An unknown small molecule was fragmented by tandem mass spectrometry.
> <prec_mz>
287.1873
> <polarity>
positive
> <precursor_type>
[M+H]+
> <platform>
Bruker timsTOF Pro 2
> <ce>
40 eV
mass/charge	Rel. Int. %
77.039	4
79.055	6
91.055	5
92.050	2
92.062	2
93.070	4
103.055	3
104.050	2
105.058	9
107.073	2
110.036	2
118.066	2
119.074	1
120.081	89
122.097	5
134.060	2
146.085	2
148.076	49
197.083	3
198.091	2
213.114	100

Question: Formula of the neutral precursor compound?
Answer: C16H22N4O
Question: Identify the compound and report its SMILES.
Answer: CC(C)Cn1nccc1NC(=O)c1cccc(N(C)C)c1
